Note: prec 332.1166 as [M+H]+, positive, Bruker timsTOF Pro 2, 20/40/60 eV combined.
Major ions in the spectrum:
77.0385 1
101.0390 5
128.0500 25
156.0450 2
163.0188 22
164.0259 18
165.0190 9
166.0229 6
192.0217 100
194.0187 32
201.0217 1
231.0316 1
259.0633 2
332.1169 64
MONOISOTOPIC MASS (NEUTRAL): 331.1088. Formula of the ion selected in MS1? C17H19ClN3O2+. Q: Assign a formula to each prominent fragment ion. 192.0217 C10H7ClNO+; 164.0259 C9H7ClN+; 128.0500 C9H6N+. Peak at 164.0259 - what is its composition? C9H7ClN+. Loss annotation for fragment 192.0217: C7H12N2O. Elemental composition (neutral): C17H18ClN3O2. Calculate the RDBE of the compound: 10. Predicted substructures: amide, benzene ring, pyridine, pyrrolidine, aryl chloride. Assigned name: 1-(8-chloroquinoline-5-carbonyl)-N,N-dimethylpyrrolidine-2-carboxamide. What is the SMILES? CN(C)C(=O)C1CCCN1C(=O)c1ccc(Cl)c2ncccc12.
